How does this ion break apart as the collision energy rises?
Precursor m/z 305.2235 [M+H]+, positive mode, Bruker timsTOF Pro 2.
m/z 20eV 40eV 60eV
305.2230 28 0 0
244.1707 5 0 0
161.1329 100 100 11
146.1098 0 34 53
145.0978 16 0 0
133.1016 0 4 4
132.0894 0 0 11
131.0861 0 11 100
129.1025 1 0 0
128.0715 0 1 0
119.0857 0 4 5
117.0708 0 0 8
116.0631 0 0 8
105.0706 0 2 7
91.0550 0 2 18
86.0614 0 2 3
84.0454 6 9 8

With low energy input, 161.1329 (C12H17+) is the prominent product ion; with high energy input, 131.0861 (C10H11+) is.
Identify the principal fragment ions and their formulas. 161.1329 C12H17+, 146.1098 C11H14+, 145.0978 C6H13N2O2+, 131.0861 C10H11+, 91.0550 C7H7+
Elemental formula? C18H28N2O2
In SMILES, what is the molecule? CC(NC(=O)CC1CNCCO1)c1ccc(C(C)(C)C)cc1
